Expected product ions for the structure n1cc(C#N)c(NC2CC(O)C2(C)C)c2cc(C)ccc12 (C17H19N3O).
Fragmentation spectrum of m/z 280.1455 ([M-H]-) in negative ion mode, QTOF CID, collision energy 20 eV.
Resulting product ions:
strong (>30%): 182.0723 [C11H8N3-] 208.0882 [C13H10N3-] 280.1460 [C17H18N3O-]
medium (5-30%): 181.0773 [C12H9N2-] 236.1197 [C15H14N3-] 262.1352 [C17H16N3-]
weak (<5%): 193.0646
CCS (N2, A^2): 169.0
